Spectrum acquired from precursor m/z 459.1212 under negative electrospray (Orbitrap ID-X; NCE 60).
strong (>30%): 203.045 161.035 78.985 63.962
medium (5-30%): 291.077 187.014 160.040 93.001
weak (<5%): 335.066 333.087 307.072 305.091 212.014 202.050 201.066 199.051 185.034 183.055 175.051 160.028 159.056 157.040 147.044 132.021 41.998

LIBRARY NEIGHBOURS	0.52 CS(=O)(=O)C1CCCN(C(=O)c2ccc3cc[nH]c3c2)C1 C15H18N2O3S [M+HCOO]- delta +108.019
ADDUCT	[M-H]-
NEUTRAL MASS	460.1304
FORMULA	C22H24N2O7S
PRECURSOR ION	C22H23N2O7S-
CLASS	Organoheterocyclic compounds > Isoindoles and derivatives > Isoindolines
SMILES	O=C(C)Nc1cccc2c1C(=O)N(C(CS(C)(=O)=O)c1ccc(OC)c(OCC)c1)C2=O
NAME	Apremilast
